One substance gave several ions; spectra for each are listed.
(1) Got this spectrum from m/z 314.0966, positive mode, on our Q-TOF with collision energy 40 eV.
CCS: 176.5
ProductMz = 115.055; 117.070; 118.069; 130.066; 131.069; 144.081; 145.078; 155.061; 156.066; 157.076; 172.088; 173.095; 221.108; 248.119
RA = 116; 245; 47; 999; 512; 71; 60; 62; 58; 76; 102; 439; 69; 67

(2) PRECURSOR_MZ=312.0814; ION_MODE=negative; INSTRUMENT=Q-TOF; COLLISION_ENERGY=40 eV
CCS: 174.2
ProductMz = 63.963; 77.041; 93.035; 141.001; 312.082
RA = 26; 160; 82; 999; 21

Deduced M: 313.0893 from 314.0966 as [M+H]+; 313.0887 from 312.0814 as [M-H]-.
Which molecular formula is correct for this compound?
C16H15N3O2S
Peak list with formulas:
from the [M+H]+ precursor, 172.088 C10H10N3+, 157.076 C10H9N2+, 155.061 C10H7N2+
Structure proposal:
n1[nH]c(NS(=O)(=O)c2ccccc2)cc1-c1ccccc1C
